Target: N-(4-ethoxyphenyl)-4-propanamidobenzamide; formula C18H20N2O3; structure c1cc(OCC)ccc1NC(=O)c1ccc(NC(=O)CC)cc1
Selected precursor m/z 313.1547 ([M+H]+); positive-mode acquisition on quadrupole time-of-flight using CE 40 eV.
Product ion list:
m/z 92.050(7%) [C6H6N+] 94.065(4%) [C6H8N+] 108.045(3%) [C6H6NO+] 120.045(100%) [C7H6NO+] 121.029(7%) [C7H5O2+] 176.071(15%) [C10H10NO2+].
CCS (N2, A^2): 183.9
